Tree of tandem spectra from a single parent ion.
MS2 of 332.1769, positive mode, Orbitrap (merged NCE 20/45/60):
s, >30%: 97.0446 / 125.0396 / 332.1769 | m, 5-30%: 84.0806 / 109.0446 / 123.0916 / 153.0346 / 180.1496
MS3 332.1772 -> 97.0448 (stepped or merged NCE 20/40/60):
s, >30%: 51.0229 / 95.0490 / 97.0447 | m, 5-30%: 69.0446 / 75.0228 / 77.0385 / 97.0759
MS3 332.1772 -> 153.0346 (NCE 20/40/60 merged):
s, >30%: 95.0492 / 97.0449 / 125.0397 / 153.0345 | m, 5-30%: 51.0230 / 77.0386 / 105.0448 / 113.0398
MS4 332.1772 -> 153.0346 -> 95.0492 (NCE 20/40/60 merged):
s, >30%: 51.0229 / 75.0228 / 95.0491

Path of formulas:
C18H23FN3O2+ -(C12H17N3O2)-> C6H6F+
C18H23FN3O2+ -(C10H17N3)-> C8H6FO2+
Question: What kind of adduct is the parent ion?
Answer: [M+H]+
Question: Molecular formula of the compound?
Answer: C18H22FN3O2
Question: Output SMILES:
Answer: CCn1cc(C2CCN(C(C(=O)O)c3ccccc3F)CC2)cn1
